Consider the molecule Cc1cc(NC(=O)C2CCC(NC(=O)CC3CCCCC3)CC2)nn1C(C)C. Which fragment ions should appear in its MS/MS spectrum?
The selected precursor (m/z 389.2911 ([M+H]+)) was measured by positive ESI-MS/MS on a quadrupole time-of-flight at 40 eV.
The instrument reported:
# S (>30%)
126.0919 [C7H12NO+]; 140.1188 [C7H14N3+]; 247.1923 [C14H23N4+]
# M (5-30%)
97.1016 [C7H13+]; 98.0717 [C4H8N3+]; 206.1291 [C11H16N3O+]; 248.1867 [C15H24N2O+]
# W (<5%)
81.0699 [C6H9+]; 205.1445 [C11H17N4+]; 230.1656 [C14H20N3+]
